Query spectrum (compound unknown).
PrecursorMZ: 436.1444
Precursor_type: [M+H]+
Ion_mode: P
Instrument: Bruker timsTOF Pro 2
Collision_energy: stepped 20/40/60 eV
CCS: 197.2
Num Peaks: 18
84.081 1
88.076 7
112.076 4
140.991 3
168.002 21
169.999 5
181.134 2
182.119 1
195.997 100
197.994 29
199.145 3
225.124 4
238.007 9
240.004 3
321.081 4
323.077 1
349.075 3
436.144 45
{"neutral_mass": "435.1361", "precursor_ion": "C21H24ClFN3O4+", "neutral_losses": "C4H9NO (morpholine) to 349.075", "formula": "C21H23ClFN3O4", "rdbe": "11", "smiles": "Cc1onc(-c2c(F)cccc2Cl)c1C(=O)N1CCC(C(=O)N2CCOCC2)CC1"}
